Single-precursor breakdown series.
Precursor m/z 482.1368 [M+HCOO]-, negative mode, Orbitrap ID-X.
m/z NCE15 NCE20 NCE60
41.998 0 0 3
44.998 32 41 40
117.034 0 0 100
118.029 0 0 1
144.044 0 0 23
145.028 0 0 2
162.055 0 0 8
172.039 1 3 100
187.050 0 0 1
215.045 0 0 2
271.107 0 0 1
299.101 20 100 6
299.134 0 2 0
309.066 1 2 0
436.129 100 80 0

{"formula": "C23H20FN3O5", "smiles": "O=C(Cn1c(=O)n(-c2ccc(F)cc2)c(=O)c2oc3ccccc3c21)NCC1CCCO1"}
